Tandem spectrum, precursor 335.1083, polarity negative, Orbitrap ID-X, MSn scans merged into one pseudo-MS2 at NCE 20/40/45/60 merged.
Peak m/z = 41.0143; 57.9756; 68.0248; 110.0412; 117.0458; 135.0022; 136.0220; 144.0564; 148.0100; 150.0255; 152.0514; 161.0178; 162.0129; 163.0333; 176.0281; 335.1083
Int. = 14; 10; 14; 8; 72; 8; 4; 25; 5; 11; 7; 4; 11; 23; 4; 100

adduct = [M-H]-
neutral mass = 336.1157
formula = C17H16N6S
precursor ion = C17H15N6S-
fragments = 176.0281 C8H6N3S-, 163.0333 C8H7N2S-, 162.0129 C7H4N3S-, 150.0255 C7H6N2S-, 148.0100 C7H4N2S-, 144.0564 C8H6N3-, 135.0022 C6H3N2S-, 68.0248 C2H2N3-
smiles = CCc1cc2c(NCc3ccc(-n4cncn4)cc3)ncnc2s1
